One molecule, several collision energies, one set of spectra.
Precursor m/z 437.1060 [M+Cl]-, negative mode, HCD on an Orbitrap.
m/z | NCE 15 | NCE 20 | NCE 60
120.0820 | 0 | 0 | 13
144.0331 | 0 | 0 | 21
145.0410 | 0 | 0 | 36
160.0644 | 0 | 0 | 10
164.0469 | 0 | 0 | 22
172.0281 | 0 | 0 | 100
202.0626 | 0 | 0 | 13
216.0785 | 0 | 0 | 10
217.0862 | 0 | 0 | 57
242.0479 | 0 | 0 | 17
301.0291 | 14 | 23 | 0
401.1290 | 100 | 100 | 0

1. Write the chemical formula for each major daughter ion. 401.1290 C19H21N4O4S-, 216.0785 C11H10N3O2-, 202.0626 C10H8N3O2-, 145.0410 C8H5N2O-, 120.0820 C8H10N-
2. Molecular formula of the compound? C19H22N4O4S
3. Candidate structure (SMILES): CCN(c1ccccc1)S(=O)(=O)c1cc(-c2[nH]ncc2C(=O)N(C)C)oc1C
4. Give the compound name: 5-{4-[ETHYL(PHENYL)SULFAMOYL]-5-METHYLFURAN-2-YL}-N,N-DIMETHYL-1H-PYRAZOLE-4-CARBOXAMIDE
